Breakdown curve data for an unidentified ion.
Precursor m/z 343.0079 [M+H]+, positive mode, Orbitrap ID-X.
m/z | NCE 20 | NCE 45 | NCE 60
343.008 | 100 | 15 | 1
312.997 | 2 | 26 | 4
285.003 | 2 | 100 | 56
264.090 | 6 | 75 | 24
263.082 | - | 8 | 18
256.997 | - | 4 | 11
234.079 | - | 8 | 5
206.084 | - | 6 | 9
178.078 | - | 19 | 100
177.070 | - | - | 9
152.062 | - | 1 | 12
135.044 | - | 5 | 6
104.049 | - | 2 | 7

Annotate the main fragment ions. 312.997 C15H10BrN2O+, 285.003 C14H10BrN2+, 264.090 C16H12N2O2+, 263.082 C16H11N2O2+. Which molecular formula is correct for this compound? C16H11BrN2O2. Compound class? Pyrazoles. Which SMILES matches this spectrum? Brc1cccc(-c2cc(-c3ccc4c(c3)OCO4)[nH]n2)c1.
